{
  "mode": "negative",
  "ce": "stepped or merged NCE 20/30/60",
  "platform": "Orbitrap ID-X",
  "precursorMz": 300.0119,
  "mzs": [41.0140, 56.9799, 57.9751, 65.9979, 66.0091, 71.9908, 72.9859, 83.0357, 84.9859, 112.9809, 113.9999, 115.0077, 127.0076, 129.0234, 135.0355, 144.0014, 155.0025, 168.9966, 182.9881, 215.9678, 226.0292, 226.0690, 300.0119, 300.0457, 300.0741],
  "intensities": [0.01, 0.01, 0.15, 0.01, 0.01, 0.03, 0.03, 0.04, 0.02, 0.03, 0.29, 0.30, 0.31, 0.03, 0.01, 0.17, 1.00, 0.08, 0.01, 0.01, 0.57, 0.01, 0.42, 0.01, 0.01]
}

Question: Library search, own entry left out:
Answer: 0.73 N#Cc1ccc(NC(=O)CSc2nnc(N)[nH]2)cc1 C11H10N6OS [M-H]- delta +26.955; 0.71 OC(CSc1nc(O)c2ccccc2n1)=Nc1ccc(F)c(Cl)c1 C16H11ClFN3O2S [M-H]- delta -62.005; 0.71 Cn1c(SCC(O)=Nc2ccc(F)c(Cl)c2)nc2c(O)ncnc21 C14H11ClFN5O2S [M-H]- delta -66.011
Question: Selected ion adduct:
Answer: [M-H]-
Question: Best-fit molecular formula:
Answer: C10H9ClFN5OS
Question: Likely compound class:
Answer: Benzene and substituted derivatives / Anilides
Question: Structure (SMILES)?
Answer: Nc1nc(SCC(=O)Nc2ccc(F)c(Cl)c2)n[nH]1
